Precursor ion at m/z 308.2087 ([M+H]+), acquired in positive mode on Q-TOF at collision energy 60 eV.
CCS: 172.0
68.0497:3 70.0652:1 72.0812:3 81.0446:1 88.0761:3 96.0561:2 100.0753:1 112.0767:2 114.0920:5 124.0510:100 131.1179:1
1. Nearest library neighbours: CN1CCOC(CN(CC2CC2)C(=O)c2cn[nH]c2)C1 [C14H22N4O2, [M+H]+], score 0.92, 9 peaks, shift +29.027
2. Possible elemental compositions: C12H26FN5O3 (-1.8 ppm), C15H25N5O2 (+1.9 ppm), C10H23F2N9 (-9.8 ppm), C13H24F3N5 (+9.9 ppm); 10 CHNOPSFCl formulas within 10 ppm
3. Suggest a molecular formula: C15H25N5O2
4. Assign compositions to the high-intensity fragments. 124.0510 C5H6N3O+, 114.0920 C6H12NO+
5. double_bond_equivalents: 6
6. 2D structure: CN1CCOC(CN(CC2CC2)C(=O)c2cnn(C)c2N)C1
7. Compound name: 5-amino-N-(cyclopropylmethyl)-1-methyl-N-[(4-methylmorpholin-2-yl)methyl]-1H-pyrazole-4-carboxamide
